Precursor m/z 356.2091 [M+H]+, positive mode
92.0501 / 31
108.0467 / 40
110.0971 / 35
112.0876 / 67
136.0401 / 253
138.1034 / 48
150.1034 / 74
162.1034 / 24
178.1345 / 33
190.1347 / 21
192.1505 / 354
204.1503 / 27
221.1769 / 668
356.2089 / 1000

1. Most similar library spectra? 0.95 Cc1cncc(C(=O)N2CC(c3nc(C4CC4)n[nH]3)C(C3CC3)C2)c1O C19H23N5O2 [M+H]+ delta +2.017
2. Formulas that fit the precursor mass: C19H25N5O2 (+2.8 ppm), C19H33NOS2 (+4.1 ppm), C15H31ClFN3O3 (-5.6 ppm); 33 CHNOPSFCl formulas within 10 ppm
3. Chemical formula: C19H25N5O2
4. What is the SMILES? Cc1cncc(C(=O)N2CC(c3nc(C(C)C)n[nH]3)C(C3CC3)C2)c1O
5. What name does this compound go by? 3-[(3R,4R)-3-cyclopropyl-4-[3-(propan-2-yl)-1H-1,2,4-triazol-5-yl]pyrrolidine-1-carbonyl]-5-methylpyridin-4-ol
6. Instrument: Bruker timsTOF Pro 2
7. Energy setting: 20/40/60 eV combined
8. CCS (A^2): 187.6
